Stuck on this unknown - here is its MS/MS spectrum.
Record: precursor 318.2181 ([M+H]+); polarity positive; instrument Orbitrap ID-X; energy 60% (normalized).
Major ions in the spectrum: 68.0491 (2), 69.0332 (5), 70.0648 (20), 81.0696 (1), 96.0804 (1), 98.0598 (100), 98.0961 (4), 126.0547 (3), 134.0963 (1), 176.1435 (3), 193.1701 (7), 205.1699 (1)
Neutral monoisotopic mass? 317.2103. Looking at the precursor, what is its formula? C18H28N3O2+. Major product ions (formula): 193.1701 C12H21N2+, 98.0598 C5H8NO+, 70.0648 C4H8N+. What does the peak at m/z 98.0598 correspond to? C5H8NO+. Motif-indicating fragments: 70.0648 = pyrrolinium (proline/pyrrolidine immonium). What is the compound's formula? C18H27N3O2. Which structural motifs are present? amide, lactam. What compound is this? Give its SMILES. O=C1CCCN1CC(=O)N1N=C2CCCCC2C12CCCCC2.
